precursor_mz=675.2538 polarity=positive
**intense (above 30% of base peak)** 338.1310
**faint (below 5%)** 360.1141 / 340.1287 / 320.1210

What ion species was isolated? [2M+H]+
Uncharged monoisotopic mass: 337.1227
Based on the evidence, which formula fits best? C19H16FN3O2
MS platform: Bruker timsTOF Pro 2
Collision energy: 20 eV
Collision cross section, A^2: 243.8
